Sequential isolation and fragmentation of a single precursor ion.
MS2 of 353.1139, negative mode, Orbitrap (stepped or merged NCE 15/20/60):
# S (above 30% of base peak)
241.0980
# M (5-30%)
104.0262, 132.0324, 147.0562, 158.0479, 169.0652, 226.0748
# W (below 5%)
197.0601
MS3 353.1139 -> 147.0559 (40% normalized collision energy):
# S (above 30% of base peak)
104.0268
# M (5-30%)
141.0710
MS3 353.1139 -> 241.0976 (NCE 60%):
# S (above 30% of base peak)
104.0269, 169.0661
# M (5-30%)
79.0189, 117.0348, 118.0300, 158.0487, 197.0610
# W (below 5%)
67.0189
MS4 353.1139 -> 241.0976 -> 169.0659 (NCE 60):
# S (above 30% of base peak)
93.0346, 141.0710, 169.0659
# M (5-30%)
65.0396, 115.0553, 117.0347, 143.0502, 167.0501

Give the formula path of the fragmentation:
C19H17N2O5- -(C11H10O4)-> C8H7N2O-
C19H17N2O5- -(C5H4O3)-> C14H13N2O2-
1. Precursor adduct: [M-H]-
2. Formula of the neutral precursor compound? C19H18N2O5
3. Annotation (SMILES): C1(c2ccco2)CC(c2ccc(OC)cc2)=NN1C(=O)C1CC1C(=O)O
